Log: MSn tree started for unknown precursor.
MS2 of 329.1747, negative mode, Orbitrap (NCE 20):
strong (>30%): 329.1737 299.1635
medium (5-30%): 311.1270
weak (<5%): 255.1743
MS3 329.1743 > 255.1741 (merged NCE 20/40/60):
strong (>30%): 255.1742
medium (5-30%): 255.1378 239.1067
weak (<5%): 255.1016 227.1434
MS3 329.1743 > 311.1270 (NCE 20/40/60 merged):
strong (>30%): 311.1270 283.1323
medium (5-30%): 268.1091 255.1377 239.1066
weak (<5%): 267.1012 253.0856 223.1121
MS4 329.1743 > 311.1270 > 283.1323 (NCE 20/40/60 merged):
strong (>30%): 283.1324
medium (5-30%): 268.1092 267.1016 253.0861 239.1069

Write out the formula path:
C20H25O4- -(C2H2O3)-> C18H23O-
C20H25O4- -(CH6)-> C19H19O4- -(CO)-> C18H19O3-
Adduct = [M-H]-
Formula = C20H26O4
Class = Prenol lipids / Terpene lactones
Smiles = CC1CCC23COC(=O)C2=CC(O)CC3C1(C)CCc1ccoc1
